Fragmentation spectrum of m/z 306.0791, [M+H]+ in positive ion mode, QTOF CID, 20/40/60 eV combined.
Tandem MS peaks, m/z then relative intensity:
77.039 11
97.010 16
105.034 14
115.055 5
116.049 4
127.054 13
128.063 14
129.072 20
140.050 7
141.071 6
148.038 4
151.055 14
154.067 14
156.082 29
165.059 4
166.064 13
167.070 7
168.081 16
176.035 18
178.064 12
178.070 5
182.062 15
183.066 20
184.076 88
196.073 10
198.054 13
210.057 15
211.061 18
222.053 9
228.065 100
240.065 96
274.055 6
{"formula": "C15H15NO4S", "smiles": "COCc1cc(NC(=O)Cc2cccs2)cc(C(=O)O)c1"}
